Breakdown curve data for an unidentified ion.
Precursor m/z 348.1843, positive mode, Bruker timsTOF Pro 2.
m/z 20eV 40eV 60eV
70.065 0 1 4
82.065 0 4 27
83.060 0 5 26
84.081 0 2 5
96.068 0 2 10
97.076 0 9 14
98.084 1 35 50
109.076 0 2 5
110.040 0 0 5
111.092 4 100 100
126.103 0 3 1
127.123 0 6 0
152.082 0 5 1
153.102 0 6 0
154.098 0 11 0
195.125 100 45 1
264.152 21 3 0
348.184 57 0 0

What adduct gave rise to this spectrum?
[M+H]+
Annotate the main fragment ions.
264.152 C14H19FN3O+; 111.092 C6H11N2+; 98.084 C5H10N2+; 97.076 C5H9N2+; 83.060 C4H7N2+; 82.065 C5H8N+
MolecularFormula:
C17H22FN5O2
Resolved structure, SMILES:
c1cccc(NC(=O)CCN2CCN(Cc3nc(C)no3)CC2)c1F
